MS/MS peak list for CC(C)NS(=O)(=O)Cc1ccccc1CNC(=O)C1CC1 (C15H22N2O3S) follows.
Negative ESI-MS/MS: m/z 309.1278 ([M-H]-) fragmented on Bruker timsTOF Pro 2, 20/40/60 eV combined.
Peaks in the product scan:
63.963 16
64.971 14
105.997 9
116.051 5
121.020 4
122.029 100
186.092 34
309.128 40
Collision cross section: 170.5
